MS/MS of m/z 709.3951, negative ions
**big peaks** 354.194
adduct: [2M-H]-
neutral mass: 355.2008
formula: C19H25N5O2
fragments: 354.194 C19H24N5O2-
instrument: Bruker timsTOF Pro 2
collision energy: 20 eV
ccs: 267.8
